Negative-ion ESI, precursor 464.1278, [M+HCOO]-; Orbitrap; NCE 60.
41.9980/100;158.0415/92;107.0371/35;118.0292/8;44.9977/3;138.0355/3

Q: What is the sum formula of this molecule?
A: C20H19F2N3O5
Q: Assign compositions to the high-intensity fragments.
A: 118.0292 C7H4NO-; 107.0371 C6H5NO-; 41.9980 CNO-
Q: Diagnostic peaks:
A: 41.9980 = cyanate
Q: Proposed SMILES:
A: O=C(Nc1ccc(OC(F)F)cc1)NC1CC(=O)N(c2ccc3c(c2)OCCO3)C1
